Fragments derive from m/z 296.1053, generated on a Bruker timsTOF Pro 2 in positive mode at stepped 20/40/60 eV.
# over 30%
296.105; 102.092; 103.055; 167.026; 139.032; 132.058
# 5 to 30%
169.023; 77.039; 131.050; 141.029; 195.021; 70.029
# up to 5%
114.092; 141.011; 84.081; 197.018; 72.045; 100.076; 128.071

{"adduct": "[M+H]+", "diagnostic_ions": "77.039 = phenyl", "formula": "C15H18ClNO3", "name": "4-(6-chloro-3,4-dihydro-2H-1-benzopyran-3-carbonyl)-3-methylmorpholine", "smiles": "CC1COCCN1C(=O)C1COc2ccc(Cl)cc2C1"}
